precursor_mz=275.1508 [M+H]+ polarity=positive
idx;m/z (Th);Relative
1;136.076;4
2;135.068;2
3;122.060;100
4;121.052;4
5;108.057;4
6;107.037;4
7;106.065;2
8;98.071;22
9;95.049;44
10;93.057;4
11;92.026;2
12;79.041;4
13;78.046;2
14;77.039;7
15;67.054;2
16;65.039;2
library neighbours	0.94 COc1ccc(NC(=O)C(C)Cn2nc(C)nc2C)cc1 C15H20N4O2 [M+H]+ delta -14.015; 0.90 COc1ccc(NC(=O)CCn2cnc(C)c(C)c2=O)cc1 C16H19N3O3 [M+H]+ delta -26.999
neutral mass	274.1430
candidate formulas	C9H21F3N4S (-1.4 ppm), C14H18N4O2 (+2.0 ppm), C12H23N2O3P (-4.0 ppm), C13H23ClN2O2 (-4.7 ppm); 12 CHNOPSFCl formulas within 10 ppm
formula	C14H18N4O2
smiles	COc1ccc(NC(=O)CCn2nc(C)nc2C)cc1
name	3-(3,5-dimethyl-1H-1,2,4-triazol-1-yl)-N-(4-methoxyphenyl)propanamide
instrument	Bruker timsTOF Pro 2
collision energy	60 eV
ccs	168.6
